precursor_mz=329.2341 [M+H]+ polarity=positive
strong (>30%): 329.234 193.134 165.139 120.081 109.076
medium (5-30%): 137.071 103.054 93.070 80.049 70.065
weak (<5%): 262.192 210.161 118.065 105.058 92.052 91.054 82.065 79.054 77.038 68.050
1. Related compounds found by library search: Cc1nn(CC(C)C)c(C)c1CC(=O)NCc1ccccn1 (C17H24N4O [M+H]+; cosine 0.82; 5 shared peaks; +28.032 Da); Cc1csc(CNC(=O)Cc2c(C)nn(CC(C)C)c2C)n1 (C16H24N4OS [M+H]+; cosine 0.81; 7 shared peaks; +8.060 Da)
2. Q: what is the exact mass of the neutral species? 328.2263
3. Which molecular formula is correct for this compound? C19H28N4O
4. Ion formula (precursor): C19H29N4O+
5. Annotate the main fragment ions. 193.134 C11H17N2O+; 165.139 C10H17N2+; 109.076 C6H9N2+
6. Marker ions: 70.065 = pyrrolinium (proline/pyrrolidine immonium)
7. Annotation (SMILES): n1c(C)c(CC(=O)N2CCCC2c2ccc[nH]2)c(C)n1CC(C)C
8. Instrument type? Bruker timsTOF Pro 2
9. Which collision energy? 20/40/60 eV combined
10. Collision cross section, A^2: 183.9
